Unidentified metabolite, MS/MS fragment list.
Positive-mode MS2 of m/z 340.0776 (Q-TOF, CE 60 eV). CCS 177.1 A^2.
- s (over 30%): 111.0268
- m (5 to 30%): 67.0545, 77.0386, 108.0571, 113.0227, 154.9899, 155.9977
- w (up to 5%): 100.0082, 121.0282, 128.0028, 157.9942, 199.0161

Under [M+H]+, neutral M equals 340.0776 - 1.0073 = 339.0703 Da.
Formula: C16H18ClNO3S, +2.2 ppm, RDBE 8 (one of 94 candidates at 10 ppm).
Interpretation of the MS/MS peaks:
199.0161 C9H8ClO3+, loss of C7H11NS
155.9977 C7H5ClO2+, loss of C9H14NOS
154.9899 C7H4ClO2+, loss of C9H15NOS
111.0268 C6H7S+, loss of C10H12ClNO3
77.0386 C6H5+, loss of C10H14ClNO3S; phenyl
The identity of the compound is COc1cc(C(=O)N(C)Cc2sccc2C)cc(Cl)c1OC, formula C16H18ClNO3S.
